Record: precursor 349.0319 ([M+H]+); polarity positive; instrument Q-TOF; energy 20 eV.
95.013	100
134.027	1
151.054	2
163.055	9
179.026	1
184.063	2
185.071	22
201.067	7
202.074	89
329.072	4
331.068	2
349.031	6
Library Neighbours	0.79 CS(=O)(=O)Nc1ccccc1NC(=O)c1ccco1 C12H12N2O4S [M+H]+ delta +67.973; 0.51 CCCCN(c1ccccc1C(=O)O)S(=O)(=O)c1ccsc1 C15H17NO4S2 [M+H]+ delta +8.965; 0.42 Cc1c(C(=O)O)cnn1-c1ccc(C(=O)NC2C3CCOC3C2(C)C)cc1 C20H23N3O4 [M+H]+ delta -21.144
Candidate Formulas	C10H15F2O7PS (+0.6 ppm), C15H12N2O4S2 (+2.2 ppm), C11H9F5O7 (-6.4 ppm); 141 CHNOPSFCl formulas within 10 ppm
Formula	C15H12N2O4S2
Rdbe	11
Smiles	O=C(Nc1ccccc1NS(=O)(=O)c1cccs1)c1ccoc1
